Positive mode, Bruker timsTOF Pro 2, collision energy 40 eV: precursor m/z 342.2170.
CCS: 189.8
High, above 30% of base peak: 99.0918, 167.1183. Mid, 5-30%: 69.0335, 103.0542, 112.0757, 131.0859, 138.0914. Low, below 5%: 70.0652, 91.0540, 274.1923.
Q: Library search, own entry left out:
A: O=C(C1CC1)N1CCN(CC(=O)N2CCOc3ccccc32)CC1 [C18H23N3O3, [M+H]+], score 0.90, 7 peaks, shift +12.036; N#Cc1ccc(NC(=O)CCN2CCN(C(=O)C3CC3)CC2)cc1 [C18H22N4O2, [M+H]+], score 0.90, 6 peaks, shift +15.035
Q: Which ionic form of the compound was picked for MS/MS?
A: [M+H]+
Q: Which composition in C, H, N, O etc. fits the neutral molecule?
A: C20H27N3O2
Q: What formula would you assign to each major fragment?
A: 274.1923 C16H24N3O+, 167.1183 C9H15N2O+, 138.0914 C8H12NO+, 131.0859 C10H11+, 112.0757 C6H10NO+, 103.0542 C8H7+, 99.0918 C5H11N2+, 69.0335 C4H5O+
Q: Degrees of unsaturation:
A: 9
Q: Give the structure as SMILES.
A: O=C(CN1CCN(C(=O)C2CC2)CC1)NCC1(c2ccccc2)CC1
